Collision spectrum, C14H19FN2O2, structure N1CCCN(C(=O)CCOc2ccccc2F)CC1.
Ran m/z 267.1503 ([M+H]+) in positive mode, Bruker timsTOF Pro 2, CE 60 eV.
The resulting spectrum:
medium (5 to 30%): 125.0401 [C7H6FO+]; 75.0230 [C6H3+]; 101.1077 [C5H13N2+]; 74.0154 [C6H2+]; 123.0352 | strong (over 30%): 95.0298 [C6H4F+]; 97.0452 [C6H6F+]; 77.0389 [C6H5+]
Collision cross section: 157.6
